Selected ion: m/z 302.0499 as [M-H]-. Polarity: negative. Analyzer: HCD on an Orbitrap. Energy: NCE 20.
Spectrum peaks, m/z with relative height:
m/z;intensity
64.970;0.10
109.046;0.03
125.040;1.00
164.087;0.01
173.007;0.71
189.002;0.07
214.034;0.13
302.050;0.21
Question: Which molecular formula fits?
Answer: C12H14FNO5S
Question: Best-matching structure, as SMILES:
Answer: Cc1cc(F)cc(S(=O)(=O)N2CCOCC2C(=O)O)c1
